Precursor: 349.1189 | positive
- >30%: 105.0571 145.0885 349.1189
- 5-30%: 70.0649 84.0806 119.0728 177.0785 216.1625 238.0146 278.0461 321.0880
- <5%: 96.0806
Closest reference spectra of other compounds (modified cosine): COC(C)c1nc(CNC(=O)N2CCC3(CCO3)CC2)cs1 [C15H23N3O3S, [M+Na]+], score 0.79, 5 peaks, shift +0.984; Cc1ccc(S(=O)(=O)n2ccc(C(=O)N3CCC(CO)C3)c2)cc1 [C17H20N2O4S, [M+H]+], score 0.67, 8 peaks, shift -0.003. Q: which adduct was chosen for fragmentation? [M+H]+. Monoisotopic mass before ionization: 348.1119. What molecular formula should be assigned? C15H19F3N2O2S. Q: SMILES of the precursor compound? O=S(=O)(c1ccc(N2CCC(N3CCCC3)C2)cc1)C(F)(F)F. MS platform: Orbitrap ID-X. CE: stepped or merged NCE 20/45/60.
